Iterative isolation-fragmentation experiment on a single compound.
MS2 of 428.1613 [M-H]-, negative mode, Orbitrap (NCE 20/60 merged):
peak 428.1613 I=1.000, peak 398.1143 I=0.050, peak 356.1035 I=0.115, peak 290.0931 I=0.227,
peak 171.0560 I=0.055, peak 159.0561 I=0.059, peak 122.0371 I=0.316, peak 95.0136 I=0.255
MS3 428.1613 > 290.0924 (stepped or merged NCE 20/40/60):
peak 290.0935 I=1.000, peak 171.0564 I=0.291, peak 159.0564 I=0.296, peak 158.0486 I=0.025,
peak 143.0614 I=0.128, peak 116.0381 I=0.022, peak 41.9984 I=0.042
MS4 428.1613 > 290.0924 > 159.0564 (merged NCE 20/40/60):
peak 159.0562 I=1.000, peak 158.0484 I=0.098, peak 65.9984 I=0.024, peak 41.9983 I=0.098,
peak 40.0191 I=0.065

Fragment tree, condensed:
C25H22N3O4- -(C8H10O2)-> C17H12N3O2- -(C8H5NO)-> C9H7N2O-
1. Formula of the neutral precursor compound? C25H23N3O4
2. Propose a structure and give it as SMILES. c1(NC(=O)c2cc(OC)cc(OC)c2)ccc(-n2c(C)nc3ccccc3c2=O)cc1C
